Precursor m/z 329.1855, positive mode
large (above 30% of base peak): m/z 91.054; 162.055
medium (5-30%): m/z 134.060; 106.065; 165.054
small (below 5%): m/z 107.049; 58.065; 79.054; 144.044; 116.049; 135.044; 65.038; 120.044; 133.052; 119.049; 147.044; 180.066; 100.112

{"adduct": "[M+H]+", "candidate_formulas": "C9H22F2N8O3 (-0.2 ppm), C11H28N4O5S (+0.6 ppm), C19H24N2O3 (-1.4 ppm), C12H21FN8O2 (+3.3 ppm), C14H27F3N2OS (-4.3 ppm); 19 CHNOPSFCl formulas within 5 ppm", "formula": "C19H24N2O3", "fragments": "162.055 C9H8NO2+, 134.060 C8H8NO+, 91.054 C7H7+", "diagnostic_ions": "91.054 = benzyl/tropylium", "smiles": "CC(CCc1ccccc1)NCC(O)c1ccc(O)c(C(N)=O)c1", "name": "labetalol", "instrument": "Orbitrap ID-X", "collision_energy": "NCE 60"}
